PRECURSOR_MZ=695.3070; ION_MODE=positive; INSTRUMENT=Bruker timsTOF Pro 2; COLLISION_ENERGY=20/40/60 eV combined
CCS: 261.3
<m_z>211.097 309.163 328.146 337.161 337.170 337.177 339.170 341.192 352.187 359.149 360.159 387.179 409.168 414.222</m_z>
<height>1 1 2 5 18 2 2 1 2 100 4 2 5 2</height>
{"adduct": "[2M+Na]+", "neutral_mass": "336.1586", "formula": "C19H20N4O2"}
